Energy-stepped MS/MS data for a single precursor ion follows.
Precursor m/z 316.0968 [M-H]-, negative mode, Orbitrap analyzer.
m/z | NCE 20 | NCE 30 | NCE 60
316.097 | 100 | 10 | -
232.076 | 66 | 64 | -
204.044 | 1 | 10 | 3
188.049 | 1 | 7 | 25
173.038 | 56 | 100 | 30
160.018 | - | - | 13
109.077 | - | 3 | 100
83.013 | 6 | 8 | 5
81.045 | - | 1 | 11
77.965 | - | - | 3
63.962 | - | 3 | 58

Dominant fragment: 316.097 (C12H18N3O5S-) at low energy, 109.077 (C6H9N2-) at high energy.
- Which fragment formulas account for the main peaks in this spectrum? 232.076 C8H14N3O3S-; 204.044 C6H10N3O3S-; 188.049 C6H10N3O2S-; 173.038 C6H9N2O2S-; 160.018 C4H6N3O2S-; 109.077 C6H9N2-; 81.045 C4H5N2-; 63.962 O2S-
- Molecular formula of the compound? C12H19N3O5S
- Proposed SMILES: CCn1cc(S(=O)(=O)N2CCOC(CC(=O)O)C2)nc1C
